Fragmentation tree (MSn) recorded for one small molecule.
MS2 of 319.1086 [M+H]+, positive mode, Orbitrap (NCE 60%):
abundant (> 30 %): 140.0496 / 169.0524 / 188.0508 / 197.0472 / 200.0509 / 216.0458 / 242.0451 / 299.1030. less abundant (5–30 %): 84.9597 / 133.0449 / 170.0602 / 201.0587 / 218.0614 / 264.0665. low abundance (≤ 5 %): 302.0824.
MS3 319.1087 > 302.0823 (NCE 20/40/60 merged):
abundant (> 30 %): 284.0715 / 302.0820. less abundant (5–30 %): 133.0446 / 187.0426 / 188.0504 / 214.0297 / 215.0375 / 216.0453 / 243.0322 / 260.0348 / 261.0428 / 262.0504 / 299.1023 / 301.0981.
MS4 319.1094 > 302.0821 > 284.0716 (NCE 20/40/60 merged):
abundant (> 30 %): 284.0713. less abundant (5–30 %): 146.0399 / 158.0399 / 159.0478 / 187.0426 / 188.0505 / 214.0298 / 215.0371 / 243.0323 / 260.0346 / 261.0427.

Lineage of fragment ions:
C16H16FN2O4+ -(H3N)-> C16H13FNO4+ -(H2O)-> C16H11FNO3+
{"formula": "C16H15FN2O4", "smiles": "CC1COc2c(C3(N)CC3)c(F)cc3c(=O)c(C(=O)O)cn1c23", "name": "Pazufloxacin"}
